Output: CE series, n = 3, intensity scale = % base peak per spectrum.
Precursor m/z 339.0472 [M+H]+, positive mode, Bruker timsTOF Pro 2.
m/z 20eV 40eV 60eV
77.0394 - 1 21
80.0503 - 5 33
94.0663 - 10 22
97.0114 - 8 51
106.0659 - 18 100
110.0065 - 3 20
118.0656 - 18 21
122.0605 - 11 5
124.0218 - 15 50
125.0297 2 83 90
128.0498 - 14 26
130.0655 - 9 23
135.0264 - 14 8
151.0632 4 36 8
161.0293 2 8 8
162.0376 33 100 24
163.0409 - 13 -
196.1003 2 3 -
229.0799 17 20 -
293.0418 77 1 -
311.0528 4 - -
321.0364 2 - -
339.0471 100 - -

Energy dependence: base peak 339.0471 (C14H15N2O4S2+) at low CE -> 106.0659 (C7H8N+) at high CE.
{"fragments": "293.0418 C13H13N2O2S2+, 125.0297 C6H7NS+, 124.0218 C6H6NS+, 122.0605 C7H8NO+, 118.0656 C8H8N+, 110.0065 C5H4NS+, 106.0659 C7H8N+, 94.0663 C6H8N+", "formula": "C14H14N2O4S2", "smiles": "O=C(O)Cc1cccc(NS(=O)(=O)c2cnc(C3CC3)s2)c1"}
